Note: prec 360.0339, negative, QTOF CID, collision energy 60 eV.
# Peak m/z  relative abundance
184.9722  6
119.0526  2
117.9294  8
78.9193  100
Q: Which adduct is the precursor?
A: [M-H]-
Q: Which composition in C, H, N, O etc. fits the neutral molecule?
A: C16H16BrN3O2
Q: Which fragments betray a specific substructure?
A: 78.9193 = bromide
Q: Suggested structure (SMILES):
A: C1c2ccccc2OC1CNC(=O)c1[nH]nc(C2CC2)c1Br
